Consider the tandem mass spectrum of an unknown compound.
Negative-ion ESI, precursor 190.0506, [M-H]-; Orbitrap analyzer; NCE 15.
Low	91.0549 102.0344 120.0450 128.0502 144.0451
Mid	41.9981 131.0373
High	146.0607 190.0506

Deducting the [M-H]- adduct from the precursor gives 190.0506 + 1.0073 = 191.0579 Da.
Considering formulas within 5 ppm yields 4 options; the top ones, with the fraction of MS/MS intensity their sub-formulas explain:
C8H11F2NS -0.8 ppm, 2%
C10H9NO3 -1.9 ppm, 100%
C5H10ClN5O +2.6 ppm, 7%
C5H9F4NO2 +4.9 ppm, 0%
With C10H9NO3, the peak at m/z 146.0607 becomes C9H8NO-; with C5H10ClN5O it stays unassigned.
Taking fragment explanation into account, C10H9NO3 ranks highest (-1.9 ppm; RDBE 7).
Top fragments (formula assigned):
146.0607 C9H8NO-, loss of carbon dioxide (CO2)
131.0373 C8H5NO-, loss of C2H3O2
41.9981 CNO-, loss of C9H8O2; cyanate
Formula C10H9NO3 - structure O=C(O)CN1Cc2ccccc2C1=O.
